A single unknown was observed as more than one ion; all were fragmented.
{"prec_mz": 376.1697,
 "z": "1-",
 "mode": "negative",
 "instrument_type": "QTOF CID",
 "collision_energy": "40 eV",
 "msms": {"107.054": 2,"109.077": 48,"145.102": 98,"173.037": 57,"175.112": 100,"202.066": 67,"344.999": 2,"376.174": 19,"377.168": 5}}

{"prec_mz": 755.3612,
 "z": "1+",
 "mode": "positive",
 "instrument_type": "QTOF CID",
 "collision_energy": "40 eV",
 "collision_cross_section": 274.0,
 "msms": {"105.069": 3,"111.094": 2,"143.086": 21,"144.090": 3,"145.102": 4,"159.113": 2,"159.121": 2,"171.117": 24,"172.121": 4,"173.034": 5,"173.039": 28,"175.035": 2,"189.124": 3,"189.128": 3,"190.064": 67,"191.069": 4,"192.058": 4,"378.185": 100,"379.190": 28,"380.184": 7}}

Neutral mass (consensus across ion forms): 377.1770 from 376.1697 as [M-H]-; 377.1770 from 755.3612 as [2M+H]+
Chemical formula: C19H27N3O3S. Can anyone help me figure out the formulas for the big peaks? from the [2M+H]+ precursor, 378.185 C19H28N3O3S+; 190.064 C6H12N3O2S+; 171.117 C13H15+; 145.102 C11H13+; 143.086 C11H11+. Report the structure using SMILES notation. c1cccc(C)c1C1(CNS(=O)(=O)c2c(C)nn(C)c2C)CCOCC1. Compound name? 1,3,5-trimethyl-N-{[4-(2-methylphenyl)oxan-4-yl]methyl}-1H-pyrazole-4-sulfonamide.
